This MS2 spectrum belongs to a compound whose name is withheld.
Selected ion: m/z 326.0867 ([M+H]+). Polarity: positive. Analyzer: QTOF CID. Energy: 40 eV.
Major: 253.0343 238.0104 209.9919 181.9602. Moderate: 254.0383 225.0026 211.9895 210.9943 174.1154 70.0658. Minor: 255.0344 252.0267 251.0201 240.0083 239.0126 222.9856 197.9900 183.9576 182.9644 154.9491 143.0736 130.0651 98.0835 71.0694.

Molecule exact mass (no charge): 325.0790
Formula: C14H20BrN3O
Functional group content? amide, tertiary amine, aniline nitrogen, benzene ring, piperazine, aryl bromide
Structure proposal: CNC(=O)CCN1CCN(c2cccc(Br)c2)CC1
